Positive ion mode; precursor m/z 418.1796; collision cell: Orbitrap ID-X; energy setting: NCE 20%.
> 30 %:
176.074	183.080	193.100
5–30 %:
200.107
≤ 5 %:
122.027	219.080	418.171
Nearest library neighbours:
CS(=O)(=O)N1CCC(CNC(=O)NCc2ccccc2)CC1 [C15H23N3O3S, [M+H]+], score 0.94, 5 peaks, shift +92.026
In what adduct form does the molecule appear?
[M+H]+
Uncharged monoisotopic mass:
417.1722
Possible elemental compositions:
C21H27N3O4S (+0.2 ppm), C19H29FNO6P (+1.6 ppm), C13H26ClF6N5O (-1.6 ppm), C13H31N5O6S2 (+1.8 ppm), C12H27N5O11 (+3.9 ppm); 65 CHNOPSFCl formulas within 5 ppm
From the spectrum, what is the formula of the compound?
C21H27N3O4S
Output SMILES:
CCS(=O)(=O)N1CCC(NC(=O)NCc2cccc(Oc3ccccc3)c2)CC1
